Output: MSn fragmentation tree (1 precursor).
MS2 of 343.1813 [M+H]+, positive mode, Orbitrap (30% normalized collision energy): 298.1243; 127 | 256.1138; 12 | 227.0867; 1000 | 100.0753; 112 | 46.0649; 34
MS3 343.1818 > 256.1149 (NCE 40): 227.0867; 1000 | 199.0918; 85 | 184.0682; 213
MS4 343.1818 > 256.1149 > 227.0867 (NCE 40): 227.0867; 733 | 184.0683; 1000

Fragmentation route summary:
C20H24FN2O2+ -(C4H9NO)-> C16H15FNO+ -(CH3N)-> C15H12FO+
Formula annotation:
C20H23FN2O2
Translate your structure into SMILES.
C(=O)(CCNC(=O)c1ccc(-c2ccc(C)c(C)c2)cc1F)N(C)C
